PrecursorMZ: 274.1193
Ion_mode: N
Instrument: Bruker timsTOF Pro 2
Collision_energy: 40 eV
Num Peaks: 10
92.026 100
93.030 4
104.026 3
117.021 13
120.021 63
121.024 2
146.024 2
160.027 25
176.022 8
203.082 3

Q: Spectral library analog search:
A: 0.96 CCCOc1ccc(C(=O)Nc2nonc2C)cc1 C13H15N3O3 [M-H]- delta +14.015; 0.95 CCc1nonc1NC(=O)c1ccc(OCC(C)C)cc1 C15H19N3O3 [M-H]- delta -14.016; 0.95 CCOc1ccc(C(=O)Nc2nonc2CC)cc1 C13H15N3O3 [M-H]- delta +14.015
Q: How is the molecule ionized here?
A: [M-H]-
Q: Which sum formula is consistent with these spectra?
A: C14H17N3O3
Q: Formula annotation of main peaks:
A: 120.021 C5H2N3O-; 117.021 C7H3NO-; 92.026 C4H2N3-
Q: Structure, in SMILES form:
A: CCc1nonc1NC(=O)c1ccc(OC(C)C)cc1
